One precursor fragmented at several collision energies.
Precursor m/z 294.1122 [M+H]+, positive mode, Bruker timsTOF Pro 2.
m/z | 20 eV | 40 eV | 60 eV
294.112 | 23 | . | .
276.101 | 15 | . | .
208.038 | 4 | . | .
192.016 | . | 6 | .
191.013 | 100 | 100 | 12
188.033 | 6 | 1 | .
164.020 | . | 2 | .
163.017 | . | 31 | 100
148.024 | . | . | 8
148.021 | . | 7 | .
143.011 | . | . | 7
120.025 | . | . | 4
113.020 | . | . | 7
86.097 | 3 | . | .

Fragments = 276.101 C13H14F4NO+
Formula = C13H15F4NO2
Smiles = CC(C)C(CO)NC(=O)c1ccc(F)cc1C(F)(F)F
